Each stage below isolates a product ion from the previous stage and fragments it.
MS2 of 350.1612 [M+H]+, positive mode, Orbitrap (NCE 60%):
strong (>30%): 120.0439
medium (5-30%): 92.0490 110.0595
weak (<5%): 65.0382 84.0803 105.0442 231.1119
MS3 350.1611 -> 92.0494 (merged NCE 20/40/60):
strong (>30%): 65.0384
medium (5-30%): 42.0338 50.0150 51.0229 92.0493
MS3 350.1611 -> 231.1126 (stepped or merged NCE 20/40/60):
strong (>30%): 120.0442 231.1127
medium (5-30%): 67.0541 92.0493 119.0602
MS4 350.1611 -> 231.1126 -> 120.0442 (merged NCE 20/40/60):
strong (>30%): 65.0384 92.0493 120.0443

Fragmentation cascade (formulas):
C19H20N5O2+ -(C13H14N4O2)-> C6H6N+
Composition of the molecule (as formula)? C19H19N5O2. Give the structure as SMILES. Cc1ccc(C(=O)N2CCCCC2c2nc(-c3cccnc3)no2)cn1.
